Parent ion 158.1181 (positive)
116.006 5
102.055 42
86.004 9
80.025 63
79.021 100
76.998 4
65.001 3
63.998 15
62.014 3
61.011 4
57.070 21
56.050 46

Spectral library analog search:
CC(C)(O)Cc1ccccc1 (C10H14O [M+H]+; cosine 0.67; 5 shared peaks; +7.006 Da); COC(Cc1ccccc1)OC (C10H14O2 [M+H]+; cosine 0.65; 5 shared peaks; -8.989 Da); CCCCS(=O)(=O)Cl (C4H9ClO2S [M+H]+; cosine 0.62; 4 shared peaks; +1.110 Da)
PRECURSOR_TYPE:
[M+H]+
Composition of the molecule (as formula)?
C8H15NO2
Fragmentation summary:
102.055 C4H8NO2+, 57.070 C4H9+, 56.050 C3H6N+
Structurally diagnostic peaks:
57.070 = butyl cation
In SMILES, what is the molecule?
CC(C)(C)N1CCC1C(=O)O
Which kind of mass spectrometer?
Orbitrap ID-X
Collision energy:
30% (normalized)
